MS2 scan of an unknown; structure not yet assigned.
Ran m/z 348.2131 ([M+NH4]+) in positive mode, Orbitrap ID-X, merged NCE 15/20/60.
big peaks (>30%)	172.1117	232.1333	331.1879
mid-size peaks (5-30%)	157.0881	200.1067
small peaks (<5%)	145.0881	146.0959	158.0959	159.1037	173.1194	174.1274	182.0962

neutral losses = H3N (ammonia from the adduct) to 331.1879
formula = C16H22N6O2
smiles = COC(=O)N1CCCC(Nc2nnn(C)n2)c2cc(C)cc(C)c21
name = methyl 7,9-dimethyl-5-((2-methyl-2H-tetrazol-5-yl)amino)-2,3,4,5-tetrahydro-1H-benzo[b]azepine-1-carboxylate
